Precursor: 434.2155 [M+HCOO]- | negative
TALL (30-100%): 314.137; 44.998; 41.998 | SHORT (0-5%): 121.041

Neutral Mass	389.2175
Formula	C18H27N7O3
Fragments	314.137 C14H16N7O2-; 44.998 CHO2-; 41.998 CNO-
Smiles	CC(NC(=O)OC(C)(C)C)C(=O)NCc1nnc2ccc(N3CCCC3)nn12
Instrument	Orbitrap ID-X, MSn scans merged into one pseudo-MS2
Collision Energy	merged NCE 15/20/40/60
